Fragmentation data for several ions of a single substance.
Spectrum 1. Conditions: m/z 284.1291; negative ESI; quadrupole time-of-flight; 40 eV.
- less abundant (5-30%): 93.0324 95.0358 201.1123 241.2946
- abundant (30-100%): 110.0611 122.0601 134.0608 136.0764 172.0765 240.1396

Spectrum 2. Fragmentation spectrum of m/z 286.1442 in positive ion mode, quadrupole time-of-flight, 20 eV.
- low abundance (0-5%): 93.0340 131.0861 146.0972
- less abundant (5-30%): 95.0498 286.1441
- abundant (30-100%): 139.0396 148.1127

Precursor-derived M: 285.1364 from 284.1291 as [M-H]-, 285.1369 from 286.1442 as [M+H]+.
formula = C17H19NO3
fragments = from the [M-H]- precursor, 240.1396 C16H18NO-, 172.0765 C11H10NO-, 136.0764 C8H10NO-, 134.0608 C8H8NO-, 110.0611 C6H8NO-
smiles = CC(c1ccc(C(=O)O)o1)N1CCC(c2ccccc2)C1
